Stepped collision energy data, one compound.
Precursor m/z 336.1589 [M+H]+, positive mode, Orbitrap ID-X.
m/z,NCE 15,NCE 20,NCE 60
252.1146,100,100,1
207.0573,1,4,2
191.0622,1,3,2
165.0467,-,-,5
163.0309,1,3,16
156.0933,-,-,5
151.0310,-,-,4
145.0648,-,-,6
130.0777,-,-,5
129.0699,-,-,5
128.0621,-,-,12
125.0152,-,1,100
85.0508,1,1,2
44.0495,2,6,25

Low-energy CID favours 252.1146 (C14H19ClNO+), whereas high-energy CID favours 125.0152 (C7H6Cl+).
1. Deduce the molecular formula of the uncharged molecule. C16H22ClN5O
2. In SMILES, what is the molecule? Clc1ccc(C2(CNC(C)c3nnnn3C)CCOCC2)cc1
